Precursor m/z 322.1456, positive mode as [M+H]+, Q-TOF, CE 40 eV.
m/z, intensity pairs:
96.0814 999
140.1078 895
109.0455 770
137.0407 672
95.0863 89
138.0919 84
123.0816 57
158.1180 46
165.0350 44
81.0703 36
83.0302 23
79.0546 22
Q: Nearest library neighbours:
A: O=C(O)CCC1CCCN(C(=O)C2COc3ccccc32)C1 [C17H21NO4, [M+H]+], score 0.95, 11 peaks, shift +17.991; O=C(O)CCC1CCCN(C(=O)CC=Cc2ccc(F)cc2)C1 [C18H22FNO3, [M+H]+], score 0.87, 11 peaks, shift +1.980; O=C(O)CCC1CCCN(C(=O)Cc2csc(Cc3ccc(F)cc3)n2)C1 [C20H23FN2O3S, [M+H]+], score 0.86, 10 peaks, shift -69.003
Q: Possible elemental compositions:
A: C12H23F4NO2S (-0.7 ppm), C17H20FNO4 (+2.1 ppm), C15H22F3NOS (+2.8 ppm), C13H25ClN3O2P (+3.2 ppm), C15H25F2NS2 (-4.1 ppm); 36 CHNOPSFCl formulas within 10 ppm
Q: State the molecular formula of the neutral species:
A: C17H20FNO4
Q: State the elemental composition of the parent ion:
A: C17H21FNO4+
Q: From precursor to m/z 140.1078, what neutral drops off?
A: C9H7FO3
Q: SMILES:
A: O=C(O)CCC1CCCN(C(=O)C2Cc3cc(F)ccc3O2)C1
